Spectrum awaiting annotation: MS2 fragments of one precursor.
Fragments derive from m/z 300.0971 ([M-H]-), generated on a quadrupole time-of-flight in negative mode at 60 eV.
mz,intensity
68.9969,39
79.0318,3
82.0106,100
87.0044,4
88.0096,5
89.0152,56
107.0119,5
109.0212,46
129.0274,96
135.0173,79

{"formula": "C13H14F3N3O2", "smiles": "Cc1ccc(C(C)NC(=O)Cn2ccc(C(F)(F)F)n2)o1"}
